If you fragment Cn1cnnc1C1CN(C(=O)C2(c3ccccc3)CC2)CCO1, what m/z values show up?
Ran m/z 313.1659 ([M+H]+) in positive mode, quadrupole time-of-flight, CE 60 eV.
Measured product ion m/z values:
MZ = 91.055,115.055,117.070
Height = 55,100,57
Ion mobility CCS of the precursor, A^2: 169.2
